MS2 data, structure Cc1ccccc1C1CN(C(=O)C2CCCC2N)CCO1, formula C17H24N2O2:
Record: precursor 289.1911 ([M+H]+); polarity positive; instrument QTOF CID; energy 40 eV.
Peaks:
over 30%	178.123 [C11H16NO+]
5 to 30%	84.081 [C5H10N+]	112.076 [C6H10NO+]	117.070 [C9H9+]	119.086 [C9H11+]	133.089 [C9H11N+]	134.097 [C9H12N+]	160.112 [C11H14N+]
